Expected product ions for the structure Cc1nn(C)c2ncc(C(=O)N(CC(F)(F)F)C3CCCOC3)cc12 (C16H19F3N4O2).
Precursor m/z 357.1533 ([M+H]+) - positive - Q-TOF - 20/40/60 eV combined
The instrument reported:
tall (>30%) | 357.154, 174.067
medium (5-30%) | 146.072, 273.096, 176.082, 148.087, 255.086
short (<5%) | 164.082, 106.010, 119.061, 171.067, 172.075, 85.065, 78.034, 253.089, 67.055
CCS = 182.0
